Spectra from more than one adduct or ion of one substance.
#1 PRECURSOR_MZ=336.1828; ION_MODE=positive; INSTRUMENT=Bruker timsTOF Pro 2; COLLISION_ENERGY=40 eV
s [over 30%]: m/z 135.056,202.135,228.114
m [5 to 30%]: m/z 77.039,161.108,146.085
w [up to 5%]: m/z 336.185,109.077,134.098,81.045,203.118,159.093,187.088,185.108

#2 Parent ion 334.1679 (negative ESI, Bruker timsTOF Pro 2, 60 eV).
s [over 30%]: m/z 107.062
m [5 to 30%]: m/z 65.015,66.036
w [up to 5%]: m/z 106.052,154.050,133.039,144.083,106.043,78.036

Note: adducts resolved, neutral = 335.1755 from 336.1828 as [M+H]+; 335.1752 from 334.1679 as [M-H]-.
Predicted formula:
C19H21N5O
Which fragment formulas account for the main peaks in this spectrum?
from the [M-H]- precursor, 107.062 C6H7N2-; 106.052 C6H6N2-; 66.036 C4H4N-; 65.015 C3HN2-
Report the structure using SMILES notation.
Cc1cc(C)cc(-n2nc(C)cc2NC(=O)c2cc(C3CC3)[nH]n2)c1
